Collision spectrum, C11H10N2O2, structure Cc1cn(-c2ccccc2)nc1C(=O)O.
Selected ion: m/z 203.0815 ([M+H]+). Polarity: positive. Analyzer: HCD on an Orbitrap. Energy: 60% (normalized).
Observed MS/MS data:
# Mass  RelativeIntensity %  annotation
95.0490  100
142.0525  72  C9H6N2+
130.0651  49
104.0494  44
128.0494  38  C9H6N+
117.0572  38
103.0541  29
203.0815  23  C11H11N2O2+
105.0446  22
77.0385  21  C6H5+
54.0337  21
155.0603  17  C10H7N2+
